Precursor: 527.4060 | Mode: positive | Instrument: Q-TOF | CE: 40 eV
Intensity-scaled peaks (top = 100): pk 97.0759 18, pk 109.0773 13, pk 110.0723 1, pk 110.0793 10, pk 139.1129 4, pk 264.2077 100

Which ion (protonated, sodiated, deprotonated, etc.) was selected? [2M+H]+. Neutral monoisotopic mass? 263.1998. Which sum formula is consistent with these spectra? C15H25N3O. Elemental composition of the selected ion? C30H51N6O2+. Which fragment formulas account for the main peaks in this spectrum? 264.2077 C15H26N3O+; 139.1129 C9H15O+; 109.0773 C6H9N2+; 97.0759 C5H9N2+. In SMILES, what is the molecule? Cc1n[nH]c(C)c1CNC(=O)CC1CCCCC1C.
